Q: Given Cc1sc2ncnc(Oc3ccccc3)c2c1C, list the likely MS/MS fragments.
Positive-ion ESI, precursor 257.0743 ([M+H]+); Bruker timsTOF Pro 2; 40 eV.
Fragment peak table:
MAJOR (over 30%)	126.0378 154.0328
MODERATE (5 to 30%)	77.0387 92.0496 93.0574 99.0265 104.0497 156.0290 181.0437
MINOR (up to 5%)	65.0388 82.0655 85.0108 97.0107 109.0107 257.0753
